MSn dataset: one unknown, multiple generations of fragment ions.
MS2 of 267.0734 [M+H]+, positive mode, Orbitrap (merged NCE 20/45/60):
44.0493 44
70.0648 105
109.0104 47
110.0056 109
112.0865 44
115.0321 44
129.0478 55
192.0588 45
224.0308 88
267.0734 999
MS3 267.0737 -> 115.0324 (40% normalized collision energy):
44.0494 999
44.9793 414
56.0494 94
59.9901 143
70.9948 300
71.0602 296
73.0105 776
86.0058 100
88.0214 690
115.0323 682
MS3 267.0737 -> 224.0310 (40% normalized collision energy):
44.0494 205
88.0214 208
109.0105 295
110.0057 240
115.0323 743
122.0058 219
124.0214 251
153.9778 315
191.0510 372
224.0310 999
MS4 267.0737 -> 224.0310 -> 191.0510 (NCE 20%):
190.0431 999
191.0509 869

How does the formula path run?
C11H15N4S2+ -(C7H8N2S)-> C4H7N2S+
C11H15N4S2+ -(C2H5N)-> C9H10N3S2+ -(HS)-> C9H9N3S+
Molecular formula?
C11H14N4S2
Deduced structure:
N1(C2=NN=C(c3cccs3)CS2)CCNCC1
Which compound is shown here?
ZERENEX ZXG007313
